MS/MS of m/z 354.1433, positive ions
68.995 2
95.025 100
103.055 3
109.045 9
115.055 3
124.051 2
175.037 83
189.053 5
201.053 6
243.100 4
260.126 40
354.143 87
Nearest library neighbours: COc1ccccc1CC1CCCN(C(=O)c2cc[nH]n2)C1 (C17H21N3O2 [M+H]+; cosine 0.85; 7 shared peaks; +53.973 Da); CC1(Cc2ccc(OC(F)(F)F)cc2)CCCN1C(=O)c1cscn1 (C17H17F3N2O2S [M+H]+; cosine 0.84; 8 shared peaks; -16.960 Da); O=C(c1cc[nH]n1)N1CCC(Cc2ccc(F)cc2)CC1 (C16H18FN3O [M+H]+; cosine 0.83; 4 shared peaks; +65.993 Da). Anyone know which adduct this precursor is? [M+H]+. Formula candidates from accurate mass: C17H18F3N3O2 (+2.6 ppm), C22H18F3N (-8.8 ppm), C16H24N3O2PS (+9.5 ppm); 66 CHNOPSFCl formulas within 10 ppm. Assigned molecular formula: C17H18F3N3O2. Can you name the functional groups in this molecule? amide, benzene ring, pyrrolidine, pyrazole, trifluoromethyl. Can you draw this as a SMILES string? CC1(Cc2ccc(OC(F)(F)F)cc2)CCCN1C(=O)c1cn[nH]c1. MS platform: Bruker timsTOF Pro 2. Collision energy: 20/40/60 eV combined. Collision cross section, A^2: 176.2.
